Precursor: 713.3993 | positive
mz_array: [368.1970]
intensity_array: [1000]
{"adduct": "[2M+Na]+", "formula": "C19H27N3O3", "instrument": "Bruker timsTOF Pro 2", "collision_energy": "40 eV", "ccs": "276.1"}
